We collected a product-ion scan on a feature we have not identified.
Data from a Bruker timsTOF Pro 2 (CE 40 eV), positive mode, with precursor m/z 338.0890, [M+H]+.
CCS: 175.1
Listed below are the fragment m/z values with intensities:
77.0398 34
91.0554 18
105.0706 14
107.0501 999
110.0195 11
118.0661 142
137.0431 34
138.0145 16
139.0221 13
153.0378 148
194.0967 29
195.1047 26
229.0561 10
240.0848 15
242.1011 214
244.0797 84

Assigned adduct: [M+H]+. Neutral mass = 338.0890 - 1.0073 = 337.0817 Da.
Taking C16H19NO3S2 from the 80 candidates at 10 ppm (+3.2 ppm error, RDBE 8).
Fragment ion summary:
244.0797 C14H14NOS+, loss of C2H6O2S
242.1011 C15H16NS+, loss of CH4O3S
153.0378 C8H9OS+, loss of C8H11NO2S
137.0431 C8H9S+, loss of C8H11NO3S
118.0661 C8H8N+, loss of C8H12O3S2
77.0398 C6H5+, loss of C10H15NO3S2; phenyl
Confirmed: CN(Cc1ccc(S(C)=O)cc1)c1ccccc1S(C)(=O)=O (C16H19NO3S2).
